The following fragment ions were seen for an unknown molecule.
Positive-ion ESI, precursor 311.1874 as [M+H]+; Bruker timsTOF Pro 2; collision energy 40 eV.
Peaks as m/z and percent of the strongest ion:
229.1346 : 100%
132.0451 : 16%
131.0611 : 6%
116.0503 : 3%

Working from [M+H]+: M = 311.1874 - 1.0073 = 310.1801 Da.
Mass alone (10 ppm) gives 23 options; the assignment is C18H22N4O, error +2.5 ppm, RDBE 10.
Candidate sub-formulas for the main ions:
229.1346 C14H17N2O+, loss of C4H6N2
131.0611 C8H7N2+, loss of C10H16N2O
Compound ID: 3-{3-[(2-methyl-1H-imidazol-1-yl)methyl]phenyl}-5-(2-methylbutyl)-1,2,4-oxadiazole; molecular formula C18H22N4O; SMILES CCC(C)Cc1nc(-c2cccc(Cn3ccnc3C)c2)no1
